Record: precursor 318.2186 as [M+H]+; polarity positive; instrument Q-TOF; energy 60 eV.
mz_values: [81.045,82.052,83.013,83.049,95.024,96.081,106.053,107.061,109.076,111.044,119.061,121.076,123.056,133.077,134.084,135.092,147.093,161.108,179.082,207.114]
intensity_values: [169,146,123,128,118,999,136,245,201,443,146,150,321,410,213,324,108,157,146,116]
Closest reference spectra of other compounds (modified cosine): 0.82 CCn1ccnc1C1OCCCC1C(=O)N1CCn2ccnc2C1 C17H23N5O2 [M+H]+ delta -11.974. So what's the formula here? C18H27N3O2. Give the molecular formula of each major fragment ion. 135.092 C8H11N2+, 134.084 C8H10N2+, 133.077 C8H9N2+, 123.056 C6H7N2O+, 111.044 C6H7O2+, 109.076 C6H9N2+, 107.061 C6H7N2+, 96.081 C6H10N+. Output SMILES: CCn1ccnc1C1OCCCC1C(=O)N1CCC(C)=C(C)C1.
